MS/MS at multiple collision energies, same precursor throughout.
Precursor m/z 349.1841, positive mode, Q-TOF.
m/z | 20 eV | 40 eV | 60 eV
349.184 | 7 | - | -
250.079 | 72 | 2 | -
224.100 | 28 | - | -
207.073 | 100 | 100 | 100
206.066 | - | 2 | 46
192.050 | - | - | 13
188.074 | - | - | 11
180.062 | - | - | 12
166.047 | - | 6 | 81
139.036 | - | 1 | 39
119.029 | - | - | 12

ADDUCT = [M+H]+
FRAGMENTS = 250.079 C12H10F2N3O+; 224.100 C11H12F2N3+; 207.073 C11H9F2N2+; 206.066 C11H8F2N2+; 192.050 C10H6F2N2+; 188.074 C11H9FN2+
FORMULA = C18H22F2N4O
SMILES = N(CC1CCCC1)C(=O)NC(c1ccc(F)c(F)c1)c1nccn1C
